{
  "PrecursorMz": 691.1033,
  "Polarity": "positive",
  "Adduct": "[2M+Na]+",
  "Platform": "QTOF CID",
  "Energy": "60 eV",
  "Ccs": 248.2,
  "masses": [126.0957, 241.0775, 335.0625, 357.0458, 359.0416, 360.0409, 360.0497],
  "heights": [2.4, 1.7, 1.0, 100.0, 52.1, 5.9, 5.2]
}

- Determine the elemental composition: C13H16ClFN2O3S
